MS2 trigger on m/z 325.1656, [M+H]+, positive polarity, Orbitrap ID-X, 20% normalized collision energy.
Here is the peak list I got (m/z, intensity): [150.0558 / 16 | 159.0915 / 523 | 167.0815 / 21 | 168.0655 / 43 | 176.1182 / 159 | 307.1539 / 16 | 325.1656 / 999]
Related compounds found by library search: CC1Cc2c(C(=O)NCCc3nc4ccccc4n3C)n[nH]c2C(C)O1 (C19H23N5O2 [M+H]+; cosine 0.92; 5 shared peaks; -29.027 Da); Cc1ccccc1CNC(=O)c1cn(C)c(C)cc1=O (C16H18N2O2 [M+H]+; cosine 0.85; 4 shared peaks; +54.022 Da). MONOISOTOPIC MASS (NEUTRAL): 324.1586. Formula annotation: C18H20N4O2. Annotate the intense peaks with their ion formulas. 176.1182 C10H14N3+, 159.0915 C10H11N2+.
